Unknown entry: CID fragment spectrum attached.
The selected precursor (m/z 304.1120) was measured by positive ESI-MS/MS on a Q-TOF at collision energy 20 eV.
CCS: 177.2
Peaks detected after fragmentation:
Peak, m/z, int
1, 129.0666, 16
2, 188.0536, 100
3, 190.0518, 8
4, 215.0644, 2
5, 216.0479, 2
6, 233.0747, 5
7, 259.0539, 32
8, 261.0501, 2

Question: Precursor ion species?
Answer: [M+H]+
Question: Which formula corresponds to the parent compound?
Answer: C15H17N3O2S
Question: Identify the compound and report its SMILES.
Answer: CCNC(=O)NC(=O)CNc1cccc(-c2ccsc2)c1
